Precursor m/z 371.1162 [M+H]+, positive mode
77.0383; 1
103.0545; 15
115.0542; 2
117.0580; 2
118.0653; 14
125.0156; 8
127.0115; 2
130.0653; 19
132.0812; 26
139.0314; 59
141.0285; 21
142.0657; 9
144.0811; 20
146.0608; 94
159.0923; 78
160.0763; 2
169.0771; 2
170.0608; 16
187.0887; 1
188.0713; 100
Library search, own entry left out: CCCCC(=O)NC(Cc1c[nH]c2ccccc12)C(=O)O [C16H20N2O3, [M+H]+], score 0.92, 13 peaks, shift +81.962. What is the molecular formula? C20H19ClN2O3. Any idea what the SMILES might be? O=C(O)C(Cc1c[nH]c2ccccc12)NC(=O)CCc1ccccc1Cl. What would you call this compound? 2-[3-(2-chlorophenyl)propanamido]-3-(1H-indol-3-yl)propanoic acid. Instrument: Bruker timsTOF Pro 2. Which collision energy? 40 eV. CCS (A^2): 178.9.
